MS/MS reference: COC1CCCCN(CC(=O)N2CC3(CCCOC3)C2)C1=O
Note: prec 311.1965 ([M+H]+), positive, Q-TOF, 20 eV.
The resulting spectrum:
{"mz_array": [98.096,128.107,156.103,184.098,311.196],
 "intensity_array": [2.0,10.3,23.3,100.0,2.6]}
Collision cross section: 175.2
